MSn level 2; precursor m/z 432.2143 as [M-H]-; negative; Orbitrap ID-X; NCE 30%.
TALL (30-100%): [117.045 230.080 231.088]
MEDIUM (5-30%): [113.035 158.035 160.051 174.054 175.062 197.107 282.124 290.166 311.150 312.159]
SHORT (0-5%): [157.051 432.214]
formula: C23H27N7O2
smiles: CCC(=O)NNC(=O)c1ccc(-n2nnnc2C2(Nc3ccccc3)CCCCC2)cc1
